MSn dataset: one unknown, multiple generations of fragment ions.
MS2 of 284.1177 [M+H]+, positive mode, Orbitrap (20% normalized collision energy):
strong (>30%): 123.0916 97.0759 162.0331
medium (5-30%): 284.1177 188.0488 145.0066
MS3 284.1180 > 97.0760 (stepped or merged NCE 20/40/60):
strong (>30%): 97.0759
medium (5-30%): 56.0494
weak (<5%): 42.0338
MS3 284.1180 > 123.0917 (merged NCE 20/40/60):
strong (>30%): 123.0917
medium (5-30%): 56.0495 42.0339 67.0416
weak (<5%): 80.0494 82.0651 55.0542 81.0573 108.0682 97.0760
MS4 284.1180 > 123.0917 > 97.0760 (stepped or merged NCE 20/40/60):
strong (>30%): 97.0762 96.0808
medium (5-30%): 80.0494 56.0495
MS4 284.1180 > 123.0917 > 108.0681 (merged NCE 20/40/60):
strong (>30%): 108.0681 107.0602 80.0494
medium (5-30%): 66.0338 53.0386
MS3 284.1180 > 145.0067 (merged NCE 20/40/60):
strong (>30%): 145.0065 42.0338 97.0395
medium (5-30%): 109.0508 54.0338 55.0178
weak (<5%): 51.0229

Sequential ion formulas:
C11H18N5O2S+ -(C6H9N3O2S)-> C5H9N2+
C11H18N5O2S+ -(C4H7N3O2S)-> C7H11N2+ -(C2H2)-> C5H9N2+
C11H18N5O2S+ -(C4H7N3O2S)-> C7H11N2+ -(CH3)-> C6H8N2+
C11H18N5O2S+ -(C7H13N3)-> C4H5N2O2S+
Give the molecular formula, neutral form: C11H17N5O2S. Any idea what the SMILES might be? Cc1c(C(C)NS(=O)(=O)c2cnn(C)c2)cnn1C.
